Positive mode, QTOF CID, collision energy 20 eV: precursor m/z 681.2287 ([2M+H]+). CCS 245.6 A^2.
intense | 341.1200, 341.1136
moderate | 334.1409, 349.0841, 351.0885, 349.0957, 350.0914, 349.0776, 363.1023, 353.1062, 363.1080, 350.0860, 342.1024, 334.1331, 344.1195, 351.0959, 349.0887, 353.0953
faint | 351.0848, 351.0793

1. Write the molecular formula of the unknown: C15H20N2O5S
2. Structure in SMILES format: O=S(=O)(NC)c1cccc(NC(=O)C(C(=O)O)C2CCCC2)c1
